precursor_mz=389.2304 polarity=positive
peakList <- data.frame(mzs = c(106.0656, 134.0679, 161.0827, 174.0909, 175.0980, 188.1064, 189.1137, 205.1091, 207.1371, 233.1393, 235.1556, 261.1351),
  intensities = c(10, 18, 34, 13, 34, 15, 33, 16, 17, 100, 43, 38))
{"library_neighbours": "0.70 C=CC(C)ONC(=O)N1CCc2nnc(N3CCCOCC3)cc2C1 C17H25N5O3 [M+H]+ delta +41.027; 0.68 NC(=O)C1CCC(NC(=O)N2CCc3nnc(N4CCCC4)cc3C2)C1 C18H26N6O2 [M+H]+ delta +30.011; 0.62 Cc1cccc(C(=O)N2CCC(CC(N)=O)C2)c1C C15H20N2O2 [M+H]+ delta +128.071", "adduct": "[M+H]+", "neutral_mass": "388.2223", "candidate_formulas": "C19H28N6O3 (+2.2 ppm), C24H30F2O2 (+4.5 ppm), C18H32N2O7 (+5.6 ppm), C19H31ClF2N4 (+6.7 ppm); 61 CHNOPSFCl formulas within 10 ppm", "formula": "C19H28N6O3", "fragments": "261.1351 C13H17N4O2+; 235.1556 C12H19N4O+; 233.1393 C12H17N4O+", "groups": "amide, urea", "smiles": "NC(=O)C1CCC(NC(=O)N2CCc3nnc(N4CCCOCC4)cc3C2)C1", "name": "N-[(1S,3R)-3-carbamoylcyclopentyl]-3-(1,4-oxazepan-4-yl)-5H,6H,7H,8H-pyrido[4,3-c]pyridazine-6-carboxamide", "instrument": "Bruker timsTOF Pro 2", "collision_energy": "60 eV", "ccs": "199.0"}
